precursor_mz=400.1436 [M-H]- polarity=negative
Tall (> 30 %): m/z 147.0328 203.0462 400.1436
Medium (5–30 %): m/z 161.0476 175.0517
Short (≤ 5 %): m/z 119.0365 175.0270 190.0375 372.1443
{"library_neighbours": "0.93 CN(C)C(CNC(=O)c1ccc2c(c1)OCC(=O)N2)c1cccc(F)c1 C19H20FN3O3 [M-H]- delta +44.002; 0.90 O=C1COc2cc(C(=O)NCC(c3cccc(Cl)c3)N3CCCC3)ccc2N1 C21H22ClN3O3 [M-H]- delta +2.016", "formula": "C21H24ClN3O3", "precursor_ion": "C21H23ClN3O3-", "fragments": "203.0462 C10H7N2O3-, 175.0517 C9H7N2O2-", "rdbe": "11", "groups": "amide; lactam; tertiary amine; benzene ring; aryl chloride", "smiles": "CCN(CC)C(CNC(=O)c1ccc2c(c1)OCC(=O)N2)c1ccccc1Cl", "name": "N-[2-(2-chlorophenyl)-2-(diethylamino)ethyl]-3-oxo-3,4-dihydro-2H-1,4-benzoxazine-7-carboxamide", "instrument": "Bruker timsTOF Pro 2", "collision_energy": "stepped 20/40/60 eV", "ccs": "206.0"}
